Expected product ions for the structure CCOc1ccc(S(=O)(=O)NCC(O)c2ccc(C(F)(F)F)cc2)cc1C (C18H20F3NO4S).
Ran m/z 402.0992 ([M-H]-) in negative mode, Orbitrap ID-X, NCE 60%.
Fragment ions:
High (over 30%): m/z 155.030
Mid (5 to 30%): m/z 121.053 / 145.026 / 175.037 / 185.014 / 199.042 / 214.053
Low (up to 5%): m/z 63.962 / 105.034 / 122.037 / 170.004 / 198.022
